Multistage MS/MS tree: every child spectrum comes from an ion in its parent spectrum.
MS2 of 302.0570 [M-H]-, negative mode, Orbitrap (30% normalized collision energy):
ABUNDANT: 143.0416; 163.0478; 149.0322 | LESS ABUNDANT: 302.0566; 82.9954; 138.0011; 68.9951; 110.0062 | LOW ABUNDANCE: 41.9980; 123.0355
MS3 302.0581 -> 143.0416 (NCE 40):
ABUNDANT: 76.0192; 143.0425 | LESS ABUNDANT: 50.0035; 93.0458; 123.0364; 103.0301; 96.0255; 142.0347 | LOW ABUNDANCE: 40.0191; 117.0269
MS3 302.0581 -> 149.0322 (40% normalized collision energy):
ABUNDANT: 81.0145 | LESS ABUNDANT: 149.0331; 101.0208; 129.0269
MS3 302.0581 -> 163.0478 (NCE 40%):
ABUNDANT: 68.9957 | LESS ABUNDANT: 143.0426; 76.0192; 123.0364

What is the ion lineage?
C12H11F3N3OS- -(C6H6FNOS)-> C6H5F2N2-
C12H11F3N3OS- -(C7H7NOS)-> C5H4F3N2-
C12H11F3N3OS- -(C6H5NOS)-> C6H6F3N2-
{"formula": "C12H12F3N3OS", "smiles": "FC(F)(F)c1cc(C)n(CC(=O)NCc2cccs2)n1"}
